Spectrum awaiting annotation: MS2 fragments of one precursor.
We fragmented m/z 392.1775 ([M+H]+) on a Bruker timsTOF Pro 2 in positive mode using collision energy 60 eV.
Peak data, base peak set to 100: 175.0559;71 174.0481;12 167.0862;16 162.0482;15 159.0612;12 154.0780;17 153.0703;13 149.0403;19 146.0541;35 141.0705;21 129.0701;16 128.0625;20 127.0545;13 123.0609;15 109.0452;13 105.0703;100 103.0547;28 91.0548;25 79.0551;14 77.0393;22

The [M+H]+ assignment implies a neutral mass of 392.1775 - 1.0073 = 391.1702 Da.
formula_candidates=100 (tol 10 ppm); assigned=C23H22FN3O2; error=+1.6 ppm; rdbe=14
Reading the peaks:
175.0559 C11H8FO+, loss of C12H15N3O
167.0862 C10H12FO+, loss of C13H11N3O
149.0403 C9H6FO+, loss of C14H17N3O
146.0541 C10H7F+, loss of C13H16N3O2
141.0705 C8H10FO+, loss of C15H13N3O
129.0701 C10H9+, loss of C13H14FN3O2
105.0703 C8H9+, loss of C15H14FN3O2
103.0547 C8H7+, loss of C15H16FN3O2
91.0548 C7H7+, loss of C16H16FN3O2; benzyl/tropylium
Observed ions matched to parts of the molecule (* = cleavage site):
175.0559 *C1CC12CCOc1ccc(F)cc12
167.0862 *CC1(*)CCOc2ccc(F)cc21
149.0403 *C1(*)CCOc2ccc(F)cc21
141.0705 *CCOc1ccc(F)cc1*
Conclusion: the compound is O=C(NCc1cccc(Cn2ccnc2)c1)C1CC12CCOc1ccc(F)cc12, formula C23H22FN3O2.
